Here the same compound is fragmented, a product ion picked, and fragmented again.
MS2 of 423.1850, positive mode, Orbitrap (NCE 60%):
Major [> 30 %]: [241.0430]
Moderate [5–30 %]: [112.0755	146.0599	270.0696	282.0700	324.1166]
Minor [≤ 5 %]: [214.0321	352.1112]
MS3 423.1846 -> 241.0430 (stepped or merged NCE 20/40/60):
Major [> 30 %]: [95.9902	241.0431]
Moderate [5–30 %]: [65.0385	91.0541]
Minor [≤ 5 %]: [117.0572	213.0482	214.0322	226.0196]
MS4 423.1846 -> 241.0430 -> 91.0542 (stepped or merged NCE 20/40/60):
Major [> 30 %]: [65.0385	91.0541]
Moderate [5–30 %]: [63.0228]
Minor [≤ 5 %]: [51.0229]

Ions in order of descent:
C23H27N4O2S+ -(C10H18N2O)-> C13H9N2OS+ -(C6H2N2OS)-> C7H7+
Which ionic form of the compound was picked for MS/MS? [M+H]+. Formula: C23H26N4O2S. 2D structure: Cc1ccc(-n2c(N3CCC(C(=O)NCC4CC4)CC3)nc3ccsc3c2=O)cc1. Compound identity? N-(CYCLOPROPYLMETHYL)-1-[3-(4-METHYLPHENYL)-4-OXO-3H,4H-THIENO[3,2-D]PYRIMIDIN-2-YL]PIPERIDINE-4-CARBOXAMIDE.
